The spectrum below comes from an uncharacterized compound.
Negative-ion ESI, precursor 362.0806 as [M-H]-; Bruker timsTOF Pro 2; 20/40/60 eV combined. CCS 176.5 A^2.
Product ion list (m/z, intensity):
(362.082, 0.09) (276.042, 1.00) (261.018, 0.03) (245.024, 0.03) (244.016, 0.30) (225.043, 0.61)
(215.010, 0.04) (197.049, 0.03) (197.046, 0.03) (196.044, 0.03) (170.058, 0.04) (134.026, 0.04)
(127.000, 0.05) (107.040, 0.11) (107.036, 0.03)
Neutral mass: 363.0874
Give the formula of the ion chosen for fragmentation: C18H17ClNO5-
Q: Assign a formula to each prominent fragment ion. 134.026 C7H4NO2-; 107.040 C6H5NO-
Interpret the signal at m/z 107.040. C6H5NO-
Loss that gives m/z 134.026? C11H13ClO3
Which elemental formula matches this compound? C18H18ClNO5
RDB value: 10
Groups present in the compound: carboxylic acid, amide, methoxy, benzene ring, aryl chloride
In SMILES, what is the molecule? COc1cccc(Cl)c1C(=O)Nc1ccc(OCCCC(=O)O)cc1
Name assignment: 4-[4-(2-chloro-6-methoxybenzamido)phenoxy]butanoic acid
